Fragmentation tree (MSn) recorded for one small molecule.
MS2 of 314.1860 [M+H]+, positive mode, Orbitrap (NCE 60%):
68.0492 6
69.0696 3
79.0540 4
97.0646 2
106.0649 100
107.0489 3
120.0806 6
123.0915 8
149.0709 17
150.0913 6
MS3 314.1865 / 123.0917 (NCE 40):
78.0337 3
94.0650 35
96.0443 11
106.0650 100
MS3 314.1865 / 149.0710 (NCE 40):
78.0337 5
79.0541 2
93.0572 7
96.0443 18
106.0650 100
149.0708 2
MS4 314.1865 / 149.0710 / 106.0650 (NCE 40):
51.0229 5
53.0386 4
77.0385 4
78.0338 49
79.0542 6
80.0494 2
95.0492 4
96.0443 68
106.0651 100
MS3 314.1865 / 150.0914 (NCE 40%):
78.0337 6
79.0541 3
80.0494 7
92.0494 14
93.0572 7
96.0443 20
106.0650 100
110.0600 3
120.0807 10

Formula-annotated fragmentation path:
C18H24N3O2+, minus C11H13NO2 gives C7H11N2+
C18H24N3O2+, minus C10H15NO gives C8H9N2O+, minus CHNO gives C7H8N+
C18H24N3O2+, minus C9H12N2O gives C9H12NO+
What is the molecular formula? C18H23N3O2
What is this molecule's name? EiM08-39196
Output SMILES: O=C(CC1(n2cccc2)CCOCC1)NCCc1ccccn1
